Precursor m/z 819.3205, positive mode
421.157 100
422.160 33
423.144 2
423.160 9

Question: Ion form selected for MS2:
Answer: [2M+Na]+
Question: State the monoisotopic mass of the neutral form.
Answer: 398.1664
Question: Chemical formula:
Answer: C22H26N2O3S
Question: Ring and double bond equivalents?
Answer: 11
Question: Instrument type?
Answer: Bruker timsTOF Pro 2
Question: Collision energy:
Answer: 60 eV
Question: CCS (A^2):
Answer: 273.6
